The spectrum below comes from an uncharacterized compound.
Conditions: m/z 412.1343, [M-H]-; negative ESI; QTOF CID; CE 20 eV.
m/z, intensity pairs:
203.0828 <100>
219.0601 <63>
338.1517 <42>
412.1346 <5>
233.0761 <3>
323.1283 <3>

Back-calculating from [M-H]-, 412.1343 + 1.0073 yields a neutral mass of 413.1416 Da.
158 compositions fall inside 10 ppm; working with C21H23N3O4S (+1.6 ppm; RDBE 12).
Which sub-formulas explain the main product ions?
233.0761 C12H13N2OS-, loss of C9H9NO3
219.0601 C11H11N2OS-, loss of C10H11NO3
Cleaved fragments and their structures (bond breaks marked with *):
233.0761 *CSc1nc2ccccc2c(=O)n1CCC
219.0601 *Sc1nc2ccccc2c(=O)n1CCC
Note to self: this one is CCCn1c(SCC(=O)Nc2ccc(OC)c(OC)c2)nc2ccccc2c1=O, C21H23N3O4S.
